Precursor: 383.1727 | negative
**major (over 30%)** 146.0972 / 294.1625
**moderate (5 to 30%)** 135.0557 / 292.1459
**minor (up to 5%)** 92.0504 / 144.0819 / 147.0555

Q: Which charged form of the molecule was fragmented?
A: [M+HCOO]-
Q: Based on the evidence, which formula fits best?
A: C19H22N4O2
Q: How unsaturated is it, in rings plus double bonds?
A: 11
Q: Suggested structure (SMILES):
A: NC(=O)Nc1cccc(C(=O)N2CCC(Cc3cccnc3)CC2)c1
Q: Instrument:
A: Bruker timsTOF Pro 2
Q: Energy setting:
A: 40 eV
Q: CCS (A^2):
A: 193.2
